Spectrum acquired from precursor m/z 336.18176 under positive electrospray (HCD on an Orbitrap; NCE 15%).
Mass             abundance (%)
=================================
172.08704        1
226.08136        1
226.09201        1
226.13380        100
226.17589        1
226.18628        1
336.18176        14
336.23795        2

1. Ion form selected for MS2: [M+H]+
2. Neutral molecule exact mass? 335.1746
3. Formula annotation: C19H21N5O
4. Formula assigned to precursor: C19H22N5O+
5. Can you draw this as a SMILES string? O(CC1CCCN(c2cnc3ccccc3n2)C1)c1ncc(C)cn1
